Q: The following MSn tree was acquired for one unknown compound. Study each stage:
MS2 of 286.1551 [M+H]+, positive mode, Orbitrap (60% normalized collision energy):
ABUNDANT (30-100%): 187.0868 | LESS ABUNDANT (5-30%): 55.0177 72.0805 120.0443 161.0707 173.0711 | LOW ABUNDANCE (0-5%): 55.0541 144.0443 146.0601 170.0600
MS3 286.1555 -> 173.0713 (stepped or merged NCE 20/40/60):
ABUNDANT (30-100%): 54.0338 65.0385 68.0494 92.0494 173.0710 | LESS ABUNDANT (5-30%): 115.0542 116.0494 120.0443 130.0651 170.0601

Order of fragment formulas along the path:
C16H20N3O2+ -(C6H11NO)-> C10H9N2O+
1. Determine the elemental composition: C16H19N3O2
2. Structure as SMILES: CC1CC1NC(=O)CCCc1nc2ccccc2c(=O)[nH]1
